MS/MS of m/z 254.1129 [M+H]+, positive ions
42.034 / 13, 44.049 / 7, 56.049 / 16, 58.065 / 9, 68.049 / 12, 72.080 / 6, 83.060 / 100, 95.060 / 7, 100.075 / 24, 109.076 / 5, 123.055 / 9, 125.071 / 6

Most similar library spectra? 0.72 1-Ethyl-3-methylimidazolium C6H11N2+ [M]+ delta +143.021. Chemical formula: C11H15N3O4. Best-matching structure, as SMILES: CCN1C(=O)COC(C(=O)O)C1c1ccnn1C. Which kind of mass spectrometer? Orbitrap ID-X. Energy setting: NCE 60%.
